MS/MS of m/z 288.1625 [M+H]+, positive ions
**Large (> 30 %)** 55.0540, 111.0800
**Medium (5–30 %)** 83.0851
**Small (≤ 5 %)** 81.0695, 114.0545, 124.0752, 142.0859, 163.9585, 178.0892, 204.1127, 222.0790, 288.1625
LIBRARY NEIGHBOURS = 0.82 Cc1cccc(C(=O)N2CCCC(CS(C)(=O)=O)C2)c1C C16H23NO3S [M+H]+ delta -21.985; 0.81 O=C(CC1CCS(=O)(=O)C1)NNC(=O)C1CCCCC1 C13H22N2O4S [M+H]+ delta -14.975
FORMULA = C14H25NO3S
SMILES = CCCC1(C(=O)N2CCCC(S(C)(=O)=O)CC2)CC1
INSTRUMENT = Orbitrap ID-X
COLLISION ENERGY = NCE 30
